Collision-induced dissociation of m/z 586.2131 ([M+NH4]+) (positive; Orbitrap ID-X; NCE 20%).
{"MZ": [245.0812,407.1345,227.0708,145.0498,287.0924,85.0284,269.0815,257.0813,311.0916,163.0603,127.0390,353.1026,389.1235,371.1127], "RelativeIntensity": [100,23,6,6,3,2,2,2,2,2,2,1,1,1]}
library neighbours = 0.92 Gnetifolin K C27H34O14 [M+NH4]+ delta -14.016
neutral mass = 568.1792
formula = C26H32O14
precursor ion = C26H36NO14+
fragments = 407.1345 C20H23O9+, 245.0812 C14H13O4+, 227.0708 C14H11O3+, 145.0498 C6H9O4+
class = Stilbenes / Stilbene glycosides
np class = Shikimates and Phenylpropanoids > Stilbenoids
groups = phenol; alcohol; glycoside; benzene ring
smiles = OCC1OC(Oc2cc(O)cc(C=Cc3ccc(OC4OC(CO)C(O)C(O)C4O)cc3O)c2)C(O)C(O)C1O
name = Mulberroside A
